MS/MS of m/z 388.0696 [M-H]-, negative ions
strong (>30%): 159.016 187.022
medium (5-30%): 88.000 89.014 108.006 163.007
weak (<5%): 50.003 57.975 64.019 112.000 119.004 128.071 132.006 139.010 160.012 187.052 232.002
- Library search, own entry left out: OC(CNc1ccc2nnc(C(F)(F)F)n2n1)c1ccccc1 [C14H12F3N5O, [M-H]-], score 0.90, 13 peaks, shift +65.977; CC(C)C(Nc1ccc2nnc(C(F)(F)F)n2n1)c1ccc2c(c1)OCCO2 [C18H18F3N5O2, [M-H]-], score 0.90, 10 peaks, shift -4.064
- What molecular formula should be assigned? C14H14F3N5O3S
- Composition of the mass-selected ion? C14H13F3N5O3S-
- IHD? 9
- Class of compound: Triazolopyridazines
- Structure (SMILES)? O=C(O)C1CCN(C(=O)CSc2ccc3nnc(C(F)(F)F)n3n2)CC1
- MS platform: Orbitrap ID-X
- Which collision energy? NCE 60%
